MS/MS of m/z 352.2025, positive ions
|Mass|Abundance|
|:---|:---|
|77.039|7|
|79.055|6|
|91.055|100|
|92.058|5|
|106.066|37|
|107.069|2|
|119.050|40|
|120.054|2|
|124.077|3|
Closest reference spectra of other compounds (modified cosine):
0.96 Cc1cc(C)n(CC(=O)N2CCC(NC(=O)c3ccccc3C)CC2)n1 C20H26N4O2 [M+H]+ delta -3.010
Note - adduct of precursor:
[M+H]+
Which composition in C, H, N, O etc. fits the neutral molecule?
C21H25N3O2
Are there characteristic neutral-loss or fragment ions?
77.039 = phenyl
SMILES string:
CCc1ccnc(C(=O)N2CCC(NC(=O)c3ccccc3C)CC2)c1
MS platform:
Bruker timsTOF Pro 2
Which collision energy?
60 eV
Collision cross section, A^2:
188.0
